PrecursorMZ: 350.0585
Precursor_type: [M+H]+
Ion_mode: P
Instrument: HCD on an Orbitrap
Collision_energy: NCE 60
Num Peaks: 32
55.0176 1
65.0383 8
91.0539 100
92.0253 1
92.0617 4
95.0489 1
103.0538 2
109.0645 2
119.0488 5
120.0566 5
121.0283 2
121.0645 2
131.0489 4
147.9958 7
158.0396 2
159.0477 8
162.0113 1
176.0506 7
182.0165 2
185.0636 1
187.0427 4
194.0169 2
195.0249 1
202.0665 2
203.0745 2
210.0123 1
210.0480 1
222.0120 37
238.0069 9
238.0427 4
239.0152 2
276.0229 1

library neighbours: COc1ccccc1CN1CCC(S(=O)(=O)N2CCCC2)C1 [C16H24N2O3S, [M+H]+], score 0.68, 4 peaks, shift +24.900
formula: C17H13ClFNO4
smiles: C#CCOC(=O)C(C)Oc1ccc(Oc2ncc(Cl)cc2F)cc1
name: Clodinafop-Propargyl
